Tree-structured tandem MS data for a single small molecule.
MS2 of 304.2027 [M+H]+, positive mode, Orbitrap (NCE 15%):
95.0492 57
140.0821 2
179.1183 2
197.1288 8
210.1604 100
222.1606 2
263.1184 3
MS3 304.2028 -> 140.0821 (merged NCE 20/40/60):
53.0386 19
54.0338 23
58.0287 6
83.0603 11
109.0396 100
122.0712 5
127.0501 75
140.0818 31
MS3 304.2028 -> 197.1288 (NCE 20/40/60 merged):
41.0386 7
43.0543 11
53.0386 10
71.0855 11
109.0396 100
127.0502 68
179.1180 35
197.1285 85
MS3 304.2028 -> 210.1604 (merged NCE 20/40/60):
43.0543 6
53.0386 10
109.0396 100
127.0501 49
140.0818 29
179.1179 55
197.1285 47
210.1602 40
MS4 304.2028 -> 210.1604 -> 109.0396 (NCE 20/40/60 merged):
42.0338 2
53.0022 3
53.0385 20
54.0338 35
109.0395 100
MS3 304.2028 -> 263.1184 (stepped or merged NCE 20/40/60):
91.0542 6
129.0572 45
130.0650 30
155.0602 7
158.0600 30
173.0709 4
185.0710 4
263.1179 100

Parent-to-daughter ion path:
C17H26N3O2+ -(C11H16O)-> C6H10N3O+
C17H26N3O2+ -(C6H6O)-> C11H20N3O+ -(C6H15N)-> C5H5N2O+
C17H26N3O2+ -(H11NO)-> C17H15N2O+
Question: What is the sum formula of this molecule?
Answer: C17H25N3O2
Question: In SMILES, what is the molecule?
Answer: CCC(CC)n1nc(C(=O)N(C)Cc2ccc(C)o2)cc1C
